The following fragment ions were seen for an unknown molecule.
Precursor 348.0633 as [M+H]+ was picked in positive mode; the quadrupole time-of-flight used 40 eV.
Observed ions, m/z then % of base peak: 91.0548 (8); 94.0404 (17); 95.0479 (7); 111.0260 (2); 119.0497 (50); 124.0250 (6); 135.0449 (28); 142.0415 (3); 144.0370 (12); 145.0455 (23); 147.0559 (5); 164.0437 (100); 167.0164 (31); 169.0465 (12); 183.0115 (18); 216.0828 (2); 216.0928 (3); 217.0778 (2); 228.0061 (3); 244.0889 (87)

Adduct [M+H]+ -> M = 348.0633 - 1.0073 = 347.0560 Da
Elemental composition C13H12F3N3O3S (+2.5 ppm, RDBE 8), picked from 110 formulas within 10 ppm.
Product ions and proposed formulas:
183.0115 C8H7O3S+, loss of C5H6F3N3
167.0164 C8H7O2S+, loss of C5H6F3N3O
164.0437 C5H5F3N3+, loss of C8H8O3S
119.0497 C8H7O+, loss of C5H6F3N3O2S
94.0404 C4H4N3+, loss of C9H9F3O3S
Taken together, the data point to Cn1cc(NS(=O)(=O)c2ccc3c(c2)CCO3)c(C(F)(F)F)n1 (C13H12F3N3O3S).
